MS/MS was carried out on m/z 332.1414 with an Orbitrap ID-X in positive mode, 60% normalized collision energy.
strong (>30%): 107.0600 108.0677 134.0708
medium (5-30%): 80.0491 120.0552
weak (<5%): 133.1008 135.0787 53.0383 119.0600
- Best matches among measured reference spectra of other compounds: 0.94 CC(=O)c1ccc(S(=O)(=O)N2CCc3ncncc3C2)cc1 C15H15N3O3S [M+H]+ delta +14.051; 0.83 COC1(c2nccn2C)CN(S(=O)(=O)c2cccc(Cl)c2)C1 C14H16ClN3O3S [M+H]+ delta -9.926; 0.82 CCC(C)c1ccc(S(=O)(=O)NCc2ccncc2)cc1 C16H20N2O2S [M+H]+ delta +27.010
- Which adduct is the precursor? [M+H]+
- Formulas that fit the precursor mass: C12H21F4N3OS (-0.1 ppm), C14H19F2N3O4 (-0.7 ppm), C18H22NO3P (+1.2 ppm), C12H22ClN7S (-1.4 ppm), C17H21N3O2S (-4.0 ppm); 27 CHNOPSFCl formulas within 5 ppm
- Molecular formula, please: C17H21N3O2S
- Top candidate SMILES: Cc1cc(C)c(C)c(S(=O)(=O)N2CCc3ncncc3C2)c1C
